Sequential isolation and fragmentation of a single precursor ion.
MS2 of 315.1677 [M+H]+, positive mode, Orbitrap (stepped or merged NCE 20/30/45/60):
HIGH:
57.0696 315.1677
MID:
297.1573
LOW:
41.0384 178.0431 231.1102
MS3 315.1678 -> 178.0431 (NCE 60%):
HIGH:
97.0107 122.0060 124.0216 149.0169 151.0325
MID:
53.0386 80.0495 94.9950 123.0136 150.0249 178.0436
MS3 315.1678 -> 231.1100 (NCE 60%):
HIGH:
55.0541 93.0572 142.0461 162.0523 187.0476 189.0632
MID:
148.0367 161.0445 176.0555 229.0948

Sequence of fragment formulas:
C16H22F3N2O+ -(C5H8O)-> C11H14F3N2+
{"formula": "C16H21F3N2O", "smiles": "CC(C)(C)C(=O)Nc1cc(C(F)(F)F)ccc1N1CCCC1"}
